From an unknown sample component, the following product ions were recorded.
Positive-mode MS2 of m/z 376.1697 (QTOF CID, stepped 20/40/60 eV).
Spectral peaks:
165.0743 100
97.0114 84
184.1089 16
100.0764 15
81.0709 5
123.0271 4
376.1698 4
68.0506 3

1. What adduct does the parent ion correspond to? [M+H]+
2. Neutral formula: C19H25N3O3S
3. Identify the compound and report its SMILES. COC1CC(c2nnc(C)o2)N(C(=O)C2(c3cccs3)CCCCC2)C1
4. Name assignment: 2-[(2R,4S)-4-methoxy-1-[1-(thiophen-2-yl)cyclohexanecarbonyl]pyrrolidin-2-yl]-5-methyl-1,3,4-oxadiazole
